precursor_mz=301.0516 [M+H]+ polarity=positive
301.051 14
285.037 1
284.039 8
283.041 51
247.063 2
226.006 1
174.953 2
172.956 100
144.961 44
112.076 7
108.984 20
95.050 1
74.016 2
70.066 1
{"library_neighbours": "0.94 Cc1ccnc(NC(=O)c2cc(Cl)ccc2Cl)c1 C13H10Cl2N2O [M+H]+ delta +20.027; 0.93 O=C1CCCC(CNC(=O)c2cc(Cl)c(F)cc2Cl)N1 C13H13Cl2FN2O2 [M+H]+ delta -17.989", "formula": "C13H14Cl2N2O2", "fragments": "283.041 C13H13Cl2N2O+, 172.956 C7H3Cl2O+, 144.961 C6H3Cl2+, 112.076 C6H10NO+, 108.984 C6H2Cl+", "neutral_losses": "H2O (water) to 283.041", "groups": "amide; lactam; benzene ring; aryl chloride", "smiles": "C(NC(=O)c1cccc(Cl)c1Cl)C1CCCC(=O)N1", "instrument": "Bruker timsTOF Pro 2", "collision_energy": "20/40/60 eV combined", "ccs": "168.5"}
